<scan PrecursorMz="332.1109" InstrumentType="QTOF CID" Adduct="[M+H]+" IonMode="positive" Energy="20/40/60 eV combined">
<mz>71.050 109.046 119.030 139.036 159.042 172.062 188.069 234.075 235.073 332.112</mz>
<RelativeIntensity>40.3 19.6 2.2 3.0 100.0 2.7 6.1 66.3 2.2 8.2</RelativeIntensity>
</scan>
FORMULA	C15H16F3NO4
SMILES	c1cc(C(F)(F)F)ccc1CN(CC(=O)O)C(=O)C1CCCO1
